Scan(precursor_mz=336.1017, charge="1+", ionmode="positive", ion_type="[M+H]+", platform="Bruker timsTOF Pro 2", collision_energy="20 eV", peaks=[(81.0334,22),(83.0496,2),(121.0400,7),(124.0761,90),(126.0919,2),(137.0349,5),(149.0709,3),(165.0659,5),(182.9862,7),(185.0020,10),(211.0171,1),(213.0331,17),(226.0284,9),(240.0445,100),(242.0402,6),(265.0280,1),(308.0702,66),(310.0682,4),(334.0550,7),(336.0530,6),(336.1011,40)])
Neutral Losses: C2H4 (ethylene) to 308.0702
Formula: C15H17N3O4S
Smiles: CCc1noc2ncc(S(=O)(=O)N(CC)Cc3ccoc3)cc12
Name: N,3-diethyl-N-[(furan-3-yl)methyl]-[1,2]oxazolo[5,4-b]pyridine-5-sulfonamide
